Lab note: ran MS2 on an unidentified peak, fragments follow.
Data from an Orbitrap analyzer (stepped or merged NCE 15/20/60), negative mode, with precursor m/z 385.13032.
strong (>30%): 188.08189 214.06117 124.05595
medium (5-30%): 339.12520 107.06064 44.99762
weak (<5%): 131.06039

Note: [M+HCOO]- assumed; M = 385.13032 - 44.9982 = 340.1321 Da.
30 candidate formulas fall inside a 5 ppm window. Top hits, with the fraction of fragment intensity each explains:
C16H16F4N4 +3.0 ppm, 88%
C14H13FN10 +3.7 ppm, 88%
C18H17FN4O2 -4.2 ppm, 100%
C9H19F2N8O2P -4.6 ppm, 100%
Fragment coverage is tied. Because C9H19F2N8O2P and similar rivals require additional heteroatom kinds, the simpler C18H17FN4O2 is chosen (-4.2 ppm; RDBE 12).
Assigned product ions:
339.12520 C18H16FN4O2-, loss of formic acid from the adduct (CH2O2)
214.06117 C11H8N3O2-, loss of C8H10FNO2
188.08189 C10H10N3O-, loss of C9H8FNO3
124.05595 C7H7FN-, loss of C12H11N3O4
Which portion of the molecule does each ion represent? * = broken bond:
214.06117 *C(=O)Nc1c(C)nc2cc(C)ccn2c1=O
188.08189 *Nc1c(C)nc2cc(C)ccn2c1=O
124.05595 *Nc1ccc(C)c(F)c1
These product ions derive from Cc1ccn2c(=O)c(NC(=O)Nc3ccc(C)c(F)c3)c(C)nc2c1, molecular formula C18H17FN4O2.
